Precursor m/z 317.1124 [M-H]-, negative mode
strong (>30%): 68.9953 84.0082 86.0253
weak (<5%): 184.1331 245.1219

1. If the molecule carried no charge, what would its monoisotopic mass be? 318.1191
2. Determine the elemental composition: C14H17F3N2O3
3. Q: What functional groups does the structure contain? alcohol; urea; benzene ring; trifluoromethyl
4. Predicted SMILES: O=C(NC(CO)CO)NC1(C(F)(F)F)CCc2ccccc21
5. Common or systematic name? 3-(1,3-dihydroxypropan-2-yl)-1-[1-(trifluoromethyl)-2,3-dihydro-1H-inden-1-yl]urea
6. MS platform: Bruker timsTOF Pro 2
7. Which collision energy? 60 eV
8. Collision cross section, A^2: 177.2
